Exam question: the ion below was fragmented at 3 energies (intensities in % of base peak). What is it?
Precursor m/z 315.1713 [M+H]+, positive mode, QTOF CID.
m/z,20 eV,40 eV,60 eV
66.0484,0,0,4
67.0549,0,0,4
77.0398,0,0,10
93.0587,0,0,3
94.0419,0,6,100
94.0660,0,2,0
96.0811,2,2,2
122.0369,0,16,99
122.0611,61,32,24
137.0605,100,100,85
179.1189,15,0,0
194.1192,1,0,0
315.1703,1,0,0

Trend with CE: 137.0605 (C8H9O2+) dominant early, 94.0419 (C6H6O+) dominant late.
- Give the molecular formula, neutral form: C18H22N2O3
- SMILES: COc1cc(CN(C(=O)c2[nH]c(C)cc2C)C2CC2)ccc1O
